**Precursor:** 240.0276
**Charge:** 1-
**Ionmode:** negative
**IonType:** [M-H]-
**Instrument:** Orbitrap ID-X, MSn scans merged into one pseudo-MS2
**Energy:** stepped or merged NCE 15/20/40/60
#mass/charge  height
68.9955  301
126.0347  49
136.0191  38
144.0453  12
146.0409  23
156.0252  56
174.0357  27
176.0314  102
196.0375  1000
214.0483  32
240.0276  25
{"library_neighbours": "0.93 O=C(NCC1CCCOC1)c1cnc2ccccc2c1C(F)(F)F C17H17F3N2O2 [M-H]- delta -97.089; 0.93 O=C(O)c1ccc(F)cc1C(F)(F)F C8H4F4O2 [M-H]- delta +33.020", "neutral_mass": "241.0351", "formula": "C11H6F3NO2", "fragments": "196.0375 C10H5F3N-, 176.0314 C10H4F2N-, 68.9955 CF3-", "smiles": "O=C(O)c1cnc2ccccc2c1C(F)(F)F"}
